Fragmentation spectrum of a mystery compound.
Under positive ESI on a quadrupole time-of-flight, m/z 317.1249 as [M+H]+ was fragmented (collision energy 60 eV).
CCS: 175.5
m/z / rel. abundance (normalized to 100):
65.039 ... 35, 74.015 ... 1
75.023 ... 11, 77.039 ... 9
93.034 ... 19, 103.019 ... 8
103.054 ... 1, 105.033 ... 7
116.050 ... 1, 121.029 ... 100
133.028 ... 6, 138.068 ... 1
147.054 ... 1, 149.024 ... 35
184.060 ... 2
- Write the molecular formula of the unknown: C15H16N4O4
- Molecular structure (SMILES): C(=O)(O)c1cccc(C(=O)N2CCCC(c3nc(=O)[nH][nH]3)C2)c1
